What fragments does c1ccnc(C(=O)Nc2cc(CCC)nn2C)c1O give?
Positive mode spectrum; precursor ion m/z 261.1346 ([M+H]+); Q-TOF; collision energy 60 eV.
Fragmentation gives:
MZ	RelativeIntensity
66.034	0.061
68.050	0.103
69.045	0.053
81.045	0.255
83.024	0.044
83.048	0.095
83.061	0.050
94.029	0.192
96.045	0.412
96.056	1.000
98.072	0.889
110.072	0.239
111.080	0.739
122.035	0.715
124.051	0.984
136.051	0.228
137.059	0.504
140.119	0.358
166.098	0.221
CCS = 162.6
